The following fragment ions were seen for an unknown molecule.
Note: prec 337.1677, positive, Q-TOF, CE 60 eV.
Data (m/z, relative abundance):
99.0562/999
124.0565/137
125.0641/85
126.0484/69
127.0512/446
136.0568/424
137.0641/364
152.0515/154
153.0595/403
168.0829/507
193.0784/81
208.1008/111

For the [M+H]+ case the neutral comes to 337.1677 - 1.0073 = 336.1604 Da.
Accurate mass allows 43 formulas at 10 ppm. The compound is C16H21FN4O3 (+1.9 ppm, 8 rings plus double bonds).
Assigned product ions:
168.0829 C9H11FNO+, loss of C7H11N3O2
152.0515 C8H7FNO+, loss of C8H15N3O2
137.0641 C8H8FN+, loss of C8H14N3O3
136.0568 C8H7FN+, loss of C8H15N3O3
99.0562 C4H7N2O+, loss of C12H15FN2O2
Assigned: 3-{2-[4-(4-fluoro-3-methoxyphenyl)piperazin-1-yl]ethyl}imidazolidine-2,4-dione / C16H21FN4O3 / O=C1NCC(=O)N1CCN1CCN(c2ccc(F)c(OC)c2)CC1
